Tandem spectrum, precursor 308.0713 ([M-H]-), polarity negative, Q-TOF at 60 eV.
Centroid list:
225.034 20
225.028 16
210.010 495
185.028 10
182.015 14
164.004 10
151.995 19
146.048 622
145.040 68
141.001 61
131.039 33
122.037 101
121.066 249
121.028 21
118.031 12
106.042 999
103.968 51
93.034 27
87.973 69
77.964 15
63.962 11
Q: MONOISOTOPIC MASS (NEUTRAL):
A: 309.0783
Q: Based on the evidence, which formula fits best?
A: C13H15N3O4S
Q: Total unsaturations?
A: 8
Q: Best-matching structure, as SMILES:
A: COc1ccc(S(=O)(=O)Nc2nnc(C3CC3)o2)c(C)c1
